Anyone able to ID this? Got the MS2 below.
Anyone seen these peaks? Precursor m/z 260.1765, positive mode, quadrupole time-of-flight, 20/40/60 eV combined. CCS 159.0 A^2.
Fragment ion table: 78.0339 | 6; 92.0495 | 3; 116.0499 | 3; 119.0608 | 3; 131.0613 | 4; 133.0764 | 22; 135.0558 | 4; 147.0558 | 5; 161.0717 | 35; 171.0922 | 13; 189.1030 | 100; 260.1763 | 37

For [M+H]+ the neutral molecule weighs 260.1765 - 1.0073 = 259.1692.
Against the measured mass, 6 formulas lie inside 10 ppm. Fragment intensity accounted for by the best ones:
C12H22FN3O2 -1.5 ppm, 0%
C15H21N3O +2.9 ppm, 100%
C10H21F4N3 +8.0 ppm, 0%
C8H18FN9 +8.9 ppm, 11%
Flag: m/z 189.1030 has no C8H18FN9-derived formula; C15H21N3O gives C11H13N2O+.
With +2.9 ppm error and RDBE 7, C15H21N3O fits the fragments better than the alternatives.
Main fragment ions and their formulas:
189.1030 C11H13N2O+, loss of C4H9N
171.0922 C11H11N2+, loss of C4H11NO
161.0717 C9H9N2O+, loss of C6H13N
147.0558 C8H7N2O+, loss of C7H15N
133.0764 C8H9N2+, loss of C7H13NO
131.0613 C8H7N2+, loss of C7H15NO
78.0339 C5H4N+, loss of C10H18N2O
Interpreted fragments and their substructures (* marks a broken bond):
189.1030 *C(=O)c1cccnc1N1CCCCC1
161.0717 *c1ncccc1C(=O)N1CC(*)C1
78.0339 *c1cccnc1*
Identification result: 3-(3-methylazetidine-1-carbonyl)-2-(piperidin-1-yl)pyridine (C15H21N3O) with SMILES CC1CN(C(=O)c2cccnc2N2CCCCC2)C1.
